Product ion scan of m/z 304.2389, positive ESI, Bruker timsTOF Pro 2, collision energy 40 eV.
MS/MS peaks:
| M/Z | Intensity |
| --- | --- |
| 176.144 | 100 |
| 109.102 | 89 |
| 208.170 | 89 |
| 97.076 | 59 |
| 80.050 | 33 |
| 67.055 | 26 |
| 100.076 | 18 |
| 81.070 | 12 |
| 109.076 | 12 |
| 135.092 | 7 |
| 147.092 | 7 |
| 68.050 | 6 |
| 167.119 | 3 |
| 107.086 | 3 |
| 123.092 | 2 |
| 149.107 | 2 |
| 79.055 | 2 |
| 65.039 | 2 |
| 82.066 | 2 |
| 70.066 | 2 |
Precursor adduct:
[M+H]+
Note: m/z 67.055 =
C5H7+
From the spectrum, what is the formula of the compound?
C18H29N3O
Best-matching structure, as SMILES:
COC1CC(c2nc(C)c(C)[nH]2)N(CCC2=CCCCC2)C1
